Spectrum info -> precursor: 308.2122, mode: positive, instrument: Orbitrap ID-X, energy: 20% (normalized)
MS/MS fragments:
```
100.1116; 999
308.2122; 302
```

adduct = [M+H]+
neutral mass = 307.2048
formula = C20H25N3
fragments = 100.1116 C6H14N+
groups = tertiary amine, benzene ring, imidazole
smiles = CCN(CC)CCn1c(Cc2ccccc2)nc2ccccc21
name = RL4C6UA9R2
